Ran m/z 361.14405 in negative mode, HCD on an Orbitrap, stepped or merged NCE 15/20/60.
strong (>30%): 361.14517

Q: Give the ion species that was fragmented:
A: [M+Cl]-
Q: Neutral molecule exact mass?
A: 326.1743
Q: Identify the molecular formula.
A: C18H22N4O2
Q: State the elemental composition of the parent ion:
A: C18H22ClN4O2-
